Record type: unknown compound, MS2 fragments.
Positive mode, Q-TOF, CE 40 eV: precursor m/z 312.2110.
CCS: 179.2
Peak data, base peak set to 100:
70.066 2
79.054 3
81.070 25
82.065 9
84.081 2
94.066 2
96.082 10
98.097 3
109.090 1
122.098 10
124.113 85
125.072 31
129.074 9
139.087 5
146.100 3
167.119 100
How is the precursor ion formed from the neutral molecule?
[M+H]+
What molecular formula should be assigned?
C16H29N3OS
Canonical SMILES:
C=CCN1CCC(NC(=O)NC2CCCCC2SC)CC1
